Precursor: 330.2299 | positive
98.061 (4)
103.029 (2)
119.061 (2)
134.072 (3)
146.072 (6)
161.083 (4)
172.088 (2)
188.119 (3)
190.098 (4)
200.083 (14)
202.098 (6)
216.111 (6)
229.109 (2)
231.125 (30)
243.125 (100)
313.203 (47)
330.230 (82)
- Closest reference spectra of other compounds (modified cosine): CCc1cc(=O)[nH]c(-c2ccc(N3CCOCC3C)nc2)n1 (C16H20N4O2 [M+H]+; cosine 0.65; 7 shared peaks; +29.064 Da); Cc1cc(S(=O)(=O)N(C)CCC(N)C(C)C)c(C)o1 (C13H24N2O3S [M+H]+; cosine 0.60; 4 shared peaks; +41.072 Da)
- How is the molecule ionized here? [M+H]+
- What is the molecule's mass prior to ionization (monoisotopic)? 329.2216
- Best-fit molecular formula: C18H27N5O
- Key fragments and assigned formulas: 313.203 C18H25N4O+; 243.125 C13H15N4O+; 231.125 C12H15N4O+; 202.098 C11H12N3O+; 200.083 C11H10N3O+
- SMILES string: Cc1nc(-c2ccc(N(C)CCC(N)C(C)C)nc2)[nH]c(=O)c1C
- Chemical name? 2-{6-[(3-amino-4-methylpentyl)(methyl)amino]pyridin-3-yl}-5,6-dimethyl-3,4-dihydropyrimidin-4-one
- Which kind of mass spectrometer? Bruker timsTOF Pro 2
- CE: stepped 20/40/60 eV
